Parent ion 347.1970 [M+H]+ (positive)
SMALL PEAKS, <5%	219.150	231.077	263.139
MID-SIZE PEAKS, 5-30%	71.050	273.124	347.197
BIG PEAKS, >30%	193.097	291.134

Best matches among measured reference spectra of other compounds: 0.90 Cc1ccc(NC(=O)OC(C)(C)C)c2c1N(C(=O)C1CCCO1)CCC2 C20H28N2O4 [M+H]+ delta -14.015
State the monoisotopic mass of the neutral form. 346.1893
Which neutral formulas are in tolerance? C19H26N2O4 (+1.3 ppm), C14H26F4N2O3 (+5.1 ppm), C9H25ClF2N10 (-6.6 ppm); 39 CHNOPSFCl formulas within 10 ppm
Neutral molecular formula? C19H26N2O4
Functional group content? amide, carbamate, benzene ring
Top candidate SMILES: CC(C)(C)OC(=O)Nc1cccc2c1CCCN2C(=O)C1CCCO1
Instrument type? Bruker timsTOF Pro 2
Energy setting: 20 eV
Collision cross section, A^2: 186.9
